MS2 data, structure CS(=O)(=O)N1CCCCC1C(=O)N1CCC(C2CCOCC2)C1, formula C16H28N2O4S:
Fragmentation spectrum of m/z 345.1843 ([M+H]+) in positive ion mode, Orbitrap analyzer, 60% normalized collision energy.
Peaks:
# mz, rel. int.
56.0493, 3
83.0727, 6
84.0804, 100
156.1381, 4
162.0581, 63
184.1331, 5
